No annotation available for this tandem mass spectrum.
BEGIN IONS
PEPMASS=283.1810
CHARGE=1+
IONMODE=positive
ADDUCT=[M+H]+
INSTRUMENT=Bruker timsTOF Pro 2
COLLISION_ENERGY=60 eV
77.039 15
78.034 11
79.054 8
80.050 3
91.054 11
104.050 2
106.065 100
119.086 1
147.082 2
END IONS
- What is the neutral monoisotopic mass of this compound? 282.1732
- Which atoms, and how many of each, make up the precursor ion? C18H23N2O+
- What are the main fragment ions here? 106.065 C7H8N+, 91.054 C7H7+, 79.054 C6H7+, 78.034 C5H4N+, 77.039 C6H5+
- Which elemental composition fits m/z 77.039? C6H5+
- Loss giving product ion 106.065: C11H15NO
- Key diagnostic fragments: 91.054 = benzyl/tropylium, 77.039 = phenyl
- What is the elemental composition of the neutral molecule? C18H22N2O
- How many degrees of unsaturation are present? 9
- Groups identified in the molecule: amide, benzene ring, pyridine
- Report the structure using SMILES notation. CCCc1ccc(C(=O)N(C)CCc2ccncc2)cc1
